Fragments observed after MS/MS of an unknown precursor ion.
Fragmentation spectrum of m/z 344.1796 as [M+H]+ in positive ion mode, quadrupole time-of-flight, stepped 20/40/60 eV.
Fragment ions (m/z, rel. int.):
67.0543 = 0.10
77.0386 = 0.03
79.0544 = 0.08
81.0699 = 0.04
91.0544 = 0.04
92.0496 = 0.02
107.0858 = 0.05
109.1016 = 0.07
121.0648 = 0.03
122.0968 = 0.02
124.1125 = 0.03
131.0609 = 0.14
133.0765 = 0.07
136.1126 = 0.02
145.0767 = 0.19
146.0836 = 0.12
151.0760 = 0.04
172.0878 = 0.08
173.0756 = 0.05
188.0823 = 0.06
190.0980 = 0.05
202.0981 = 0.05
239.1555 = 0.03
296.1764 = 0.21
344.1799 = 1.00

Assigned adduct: [M+H]+. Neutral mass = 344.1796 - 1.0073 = 343.1723 Da.
10 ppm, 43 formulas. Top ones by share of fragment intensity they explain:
C19H25N3OS +1.4 ppm, 90%
C9H23F2N9OS +2.6 ppm, 68%
C14H20F3N7 -2.6 ppm, 76%
C12H22FN9S +5.9 ppm, 86%
C19H22FN3O2 +7.9 ppm, 90%
Peak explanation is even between C19H25N3OS and C19H22FN3O2. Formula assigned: C19H25N3OS (+1.4 ppm, RDBE 9).
Proposed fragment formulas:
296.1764 C18H22N3O+, loss of methanethiol (CH4S)
172.0878 C10H10N3+, loss of C9H16OS
146.0836 C9H10N2+, loss of C10H16NOS
145.0767 C9H9N2+, loss of C10H17NOS
133.0765 C8H9N2+, loss of C11H17NOS
131.0609 C8H7N2+, loss of C11H19NOS
109.1016 C8H13+, loss of C11H13N3OS
79.0544 C6H7+, loss of C13H19N3OS
67.0543 C5H7+, loss of C14H19N3OS
Each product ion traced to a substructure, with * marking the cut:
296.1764 *Cc1nc2ccccc2n1CC(=O)NCCC1=CCCCC1
146.0836 *Cc1nc2ccccc2n1C*
145.0767 *Cc1nc2ccccc2n1C*
109.1016 *CCC1=CCCCC1
ID: CSCc1nc2ccccc2n1CC(=O)NCCC1=CCCCC1  FORMULA: C19H25N3OS
